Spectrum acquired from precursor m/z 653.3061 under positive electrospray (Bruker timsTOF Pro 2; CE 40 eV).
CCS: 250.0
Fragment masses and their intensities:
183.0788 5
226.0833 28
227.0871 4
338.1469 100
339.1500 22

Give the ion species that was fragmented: [2M+Na]+
Elemental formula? C17H21N3O3
Rings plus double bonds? 9
Which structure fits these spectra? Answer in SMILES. COc1cccc(C2(NC(=O)Nc3c(C)noc3C)CCC2)c1
